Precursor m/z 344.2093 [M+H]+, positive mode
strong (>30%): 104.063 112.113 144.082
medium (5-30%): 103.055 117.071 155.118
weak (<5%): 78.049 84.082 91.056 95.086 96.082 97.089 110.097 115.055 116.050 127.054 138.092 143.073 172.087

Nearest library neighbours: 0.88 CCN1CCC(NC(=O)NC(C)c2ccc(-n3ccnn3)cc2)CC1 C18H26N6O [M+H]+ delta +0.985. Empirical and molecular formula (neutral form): C18H25N5O2. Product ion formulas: 155.118 C8H15N2O+; 112.113 C7H14N+; 104.063 C8H8+; 103.055 C8H7+; 97.089 C6H11N+; 96.082 C6H10N+; 84.082 C5H10N+; 78.049 C6H6+. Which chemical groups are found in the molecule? alcohol; urea; benzene ring; pyrrolidine. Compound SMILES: CC(NC(=O)N1CCCC1C(C)(C)O)c1ccc(-n2ccnn2)cc1. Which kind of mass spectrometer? Bruker timsTOF Pro 2. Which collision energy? 40 eV.
